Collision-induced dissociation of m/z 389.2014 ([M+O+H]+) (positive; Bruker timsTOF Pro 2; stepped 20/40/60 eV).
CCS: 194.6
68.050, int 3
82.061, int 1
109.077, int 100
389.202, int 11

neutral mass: 372.1984
formula: C20H28N4OS
fragments: 109.077 C6H9N2+
name: N-{6-[(1,3-dimethyl-1H-pyrazol-4-yl)methyl]-6-azaspiro[2.5]octan-1-yl}-N-[(thiophen-3-yl)methyl]acetamide
smiles: N1(Cc2cn(C)nc2C)CCC2(CC1)CC2N(Cc1ccsc1)C(C)=O
